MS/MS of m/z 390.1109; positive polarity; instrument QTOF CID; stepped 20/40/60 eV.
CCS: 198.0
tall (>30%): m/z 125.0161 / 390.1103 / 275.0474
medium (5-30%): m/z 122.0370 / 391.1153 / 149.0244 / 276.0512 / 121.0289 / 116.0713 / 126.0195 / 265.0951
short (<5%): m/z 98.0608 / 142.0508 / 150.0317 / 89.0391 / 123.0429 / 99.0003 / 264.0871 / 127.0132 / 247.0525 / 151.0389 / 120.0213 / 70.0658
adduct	[M+H]+
formula	C20H20ClNO5
fragments	275.0474 C15H12ClO3+, 149.0244 C8H5O3+, 125.0161 C7H6Cl+
diagnostic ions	125.0161 = chlorobenzyl
groups	carboxylic acid; amide; methoxy; benzene ring; pyrrolidine; aryl chloride
smiles	COc1cc(C(=O)N2CCC(C(=O)O)C2)ccc1OCc1ccc(Cl)cc1
